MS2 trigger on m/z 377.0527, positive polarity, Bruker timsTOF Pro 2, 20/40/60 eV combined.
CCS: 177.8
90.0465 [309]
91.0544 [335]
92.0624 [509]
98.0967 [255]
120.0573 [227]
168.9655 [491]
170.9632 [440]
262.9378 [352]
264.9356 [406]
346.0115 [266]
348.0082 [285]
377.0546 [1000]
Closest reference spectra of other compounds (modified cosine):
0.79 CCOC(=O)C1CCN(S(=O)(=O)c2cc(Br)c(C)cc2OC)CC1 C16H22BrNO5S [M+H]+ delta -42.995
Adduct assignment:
[M+H]+
Which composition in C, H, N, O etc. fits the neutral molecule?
C14H21BrN2O3S
Precursor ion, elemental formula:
C14H22BrN2O3S+
Structural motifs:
methoxy; secondary amine; sulfonamide; benzene ring; pyrrolidine; aryl bromide
Give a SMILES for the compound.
CNCC1CCCN1S(=O)(=O)c1cc(Br)c(C)cc1OC
